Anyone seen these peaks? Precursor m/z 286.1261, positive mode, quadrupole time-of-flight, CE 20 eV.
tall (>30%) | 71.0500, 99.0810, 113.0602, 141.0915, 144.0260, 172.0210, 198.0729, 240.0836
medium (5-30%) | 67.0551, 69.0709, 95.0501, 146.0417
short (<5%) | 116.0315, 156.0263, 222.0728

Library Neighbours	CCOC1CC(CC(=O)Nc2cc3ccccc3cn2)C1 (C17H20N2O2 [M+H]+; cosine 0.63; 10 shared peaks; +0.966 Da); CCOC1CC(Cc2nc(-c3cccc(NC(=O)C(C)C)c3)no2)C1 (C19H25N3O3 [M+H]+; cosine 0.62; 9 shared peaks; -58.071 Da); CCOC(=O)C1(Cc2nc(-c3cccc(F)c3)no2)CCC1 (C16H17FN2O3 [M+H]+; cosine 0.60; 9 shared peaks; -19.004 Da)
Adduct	[M+H]+
Formula	C14H17F2NO3
Fragments	240.0836 C12H12F2NO2+; 198.0729 C10H10F2NO+; 172.0210 C7H4F2NO2+; 144.0260 C6H4F2NO+; 141.0915 C8H13O2+; 113.0602 C6H9O2+; 99.0810 C6H11O+; 71.0500 C4H7O+
Name	N-(2,4-difluoro-6-hydroxyphenyl)-2-(3-ethoxycyclobutyl)acetamide
Smiles	CCOC1CC(CC(=O)Nc2c(O)cc(F)cc2F)C1
